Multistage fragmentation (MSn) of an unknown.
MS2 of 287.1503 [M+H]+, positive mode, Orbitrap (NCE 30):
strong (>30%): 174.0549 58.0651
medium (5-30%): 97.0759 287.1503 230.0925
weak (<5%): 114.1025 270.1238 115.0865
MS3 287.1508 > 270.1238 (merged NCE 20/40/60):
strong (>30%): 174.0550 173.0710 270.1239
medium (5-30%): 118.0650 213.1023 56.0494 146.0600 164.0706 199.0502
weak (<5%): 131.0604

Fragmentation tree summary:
C15H19N4O2+ -(H3N)-> C15H16N3O2+
Neutral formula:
C15H18N4O2
Annotated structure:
CNC(C)Cc1noc(-c2ccc3c(c2)CCC(=O)N3)n1
Name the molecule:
6-{3-[2-(methylamino)propyl]-1,2,4-oxadiazol-5-yl}-1,2,3,4-tetrahydroquinolin-2-one
